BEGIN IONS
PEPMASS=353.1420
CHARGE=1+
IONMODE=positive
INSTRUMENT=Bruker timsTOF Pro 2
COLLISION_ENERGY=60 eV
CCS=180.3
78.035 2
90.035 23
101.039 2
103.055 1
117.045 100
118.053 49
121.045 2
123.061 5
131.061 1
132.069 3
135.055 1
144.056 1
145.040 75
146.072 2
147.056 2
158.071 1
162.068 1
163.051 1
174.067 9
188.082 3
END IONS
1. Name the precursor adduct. [M+H]+
2. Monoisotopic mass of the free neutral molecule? 352.1336
3. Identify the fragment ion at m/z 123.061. C8H8F+
4. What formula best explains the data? C19H17FN4O2
5. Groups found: amide; lactam; benzene ring; pyridine; piperazine; imidazole; aryl fluoride
6. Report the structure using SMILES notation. Cc1cc(F)ccc1C1C(=O)NCCN1C(=O)c1ccn2ccnc2c1
